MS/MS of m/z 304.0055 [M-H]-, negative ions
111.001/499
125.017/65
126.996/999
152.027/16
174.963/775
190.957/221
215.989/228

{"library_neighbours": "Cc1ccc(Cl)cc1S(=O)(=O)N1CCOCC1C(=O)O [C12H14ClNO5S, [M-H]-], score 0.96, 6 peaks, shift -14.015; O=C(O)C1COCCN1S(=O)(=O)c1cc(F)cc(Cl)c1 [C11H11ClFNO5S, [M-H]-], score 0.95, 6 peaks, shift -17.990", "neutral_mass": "305.0125", "candidate_formulas": "C11H12ClNO5S (+1.0 ppm), C9H8F5NO3S (-5.7 ppm), C8H9FN5O3PS (-6.6 ppm); 66 CHNOPSFCl formulas within 10 ppm", "formula": "C11H12ClNO5S", "precursor_ion": "C11H11ClNO5S-", "fragments": "215.989 C8H7ClNO2S-; 174.963 C6H4ClO2S-; 111.001 C6H4Cl-", "rdbe": "6", "groups": "carboxylic acid; sulfonamide; benzene ring; morpholine; aryl chloride", "name": "4-(3-chlorobenzenesulfonyl)morpholine-3-carboxylic acid", "smiles": "O=C(O)C1COCCN1S(=O)(=O)c1cccc(Cl)c1", "instrument": "Bruker timsTOF Pro 2", "collision_energy": "40 eV", "ccs": "162.8"}
